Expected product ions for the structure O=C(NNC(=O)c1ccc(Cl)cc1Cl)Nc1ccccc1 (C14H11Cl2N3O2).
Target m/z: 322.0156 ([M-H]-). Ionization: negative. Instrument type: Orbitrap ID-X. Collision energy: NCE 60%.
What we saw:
41.9980(183)
57.0088(999)
131.0244(32)
138.9950(74)
144.9609(122)
167.0009(198)
202.9775(179)
